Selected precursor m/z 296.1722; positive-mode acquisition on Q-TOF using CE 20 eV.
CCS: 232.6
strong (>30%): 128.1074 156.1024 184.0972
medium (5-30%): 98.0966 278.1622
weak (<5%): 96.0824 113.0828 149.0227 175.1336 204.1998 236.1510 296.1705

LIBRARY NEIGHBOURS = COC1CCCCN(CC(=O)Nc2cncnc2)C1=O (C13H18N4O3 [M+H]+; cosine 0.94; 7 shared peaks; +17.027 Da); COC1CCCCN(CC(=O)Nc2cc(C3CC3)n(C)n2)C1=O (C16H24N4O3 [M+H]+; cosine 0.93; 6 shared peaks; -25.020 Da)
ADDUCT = [M+H]+
NEUTRAL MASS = 295.1644
FORMULA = C13H21N5O3
PRECURSOR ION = C13H22N5O3+
FRAGMENTS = 278.1622 C13H20N5O2+; 184.0972 C9H14NO3+; 156.1024 C8H14NO2+; 128.1074 C7H14NO+; 98.0966 C6H12N+
NEUTRAL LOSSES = H2O (water) to 278.1622
GROUPS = amide, lactam, methoxy
NAME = N-(1,5-dimethyl-1H-1,2,4-triazol-3-yl)-2-(3-methoxy-2-oxoazepan-1-yl)acetamide
SMILES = Cc1nc(NC(=O)CN2CCCCC(OC)C2=O)nn1C
